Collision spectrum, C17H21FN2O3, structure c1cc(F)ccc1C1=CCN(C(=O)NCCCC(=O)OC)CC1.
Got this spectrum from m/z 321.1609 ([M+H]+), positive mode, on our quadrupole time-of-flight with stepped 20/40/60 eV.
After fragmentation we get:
m/z | intensidad
:--- | :---
146.053 | 100
204.083 | 42
161.077 | 41
175.056 | 19
144.066 | 11
127.055 | 10
133.045 | 9
145.045 | 8
173.093 | 7
321.162 | 7
178.103 | 7
112.040 | 6
100.076 | 6
159.061 | 5
86.060 | 3
135.061 | 3
101.060 | 3
141.070 | 3
109.045 | 3
176.088 | 2
CCS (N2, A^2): 180.6
